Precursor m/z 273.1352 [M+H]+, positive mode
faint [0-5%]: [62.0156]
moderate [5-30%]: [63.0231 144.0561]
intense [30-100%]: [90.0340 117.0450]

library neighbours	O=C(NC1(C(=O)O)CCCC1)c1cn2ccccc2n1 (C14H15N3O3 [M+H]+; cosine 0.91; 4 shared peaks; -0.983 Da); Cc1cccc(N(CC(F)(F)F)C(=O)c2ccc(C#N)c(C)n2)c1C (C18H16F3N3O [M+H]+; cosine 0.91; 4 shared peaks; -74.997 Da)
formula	C14H16N4O2
smiles	CC(=O)N1CCN(C(=O)c2ccc(C#N)c(C)n2)CC1
instrument	Bruker timsTOF Pro 2
collision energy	60 eV
ccs	158.3
